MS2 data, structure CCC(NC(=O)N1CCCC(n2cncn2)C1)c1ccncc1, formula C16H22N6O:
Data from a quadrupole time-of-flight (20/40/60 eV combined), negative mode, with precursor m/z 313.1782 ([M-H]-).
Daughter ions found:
Mz = [68.0254,78.0348,124.0880,132.0327,161.0724,244.1456,313.1780];
height = [100,15,5,9,67,13,68];
